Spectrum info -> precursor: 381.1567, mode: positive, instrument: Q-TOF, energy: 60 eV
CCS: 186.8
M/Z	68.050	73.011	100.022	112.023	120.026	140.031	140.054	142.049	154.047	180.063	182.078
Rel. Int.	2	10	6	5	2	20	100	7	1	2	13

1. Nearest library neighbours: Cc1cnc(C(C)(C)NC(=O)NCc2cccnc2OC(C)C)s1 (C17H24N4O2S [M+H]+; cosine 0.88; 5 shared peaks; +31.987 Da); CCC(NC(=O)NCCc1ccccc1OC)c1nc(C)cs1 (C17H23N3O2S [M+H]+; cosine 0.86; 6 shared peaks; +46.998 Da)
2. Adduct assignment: [M+H]+
3. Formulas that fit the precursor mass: C16H28O8S (-2.8 ppm), C18H22F2N4OS (+3.1 ppm), C15H26F2N4OS2 (-5.8 ppm), C17H24N4O4S (-6.3 ppm), C10H21ClF4N8O (+8.2 ppm); 108 CHNOPSFCl formulas within 10 ppm
4. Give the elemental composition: C18H22F2N4OS
5. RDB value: 9
6. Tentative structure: Cc1csc(C(C)(C)NC(=O)NC2CCN(c3c(F)cccc3F)C2)n1
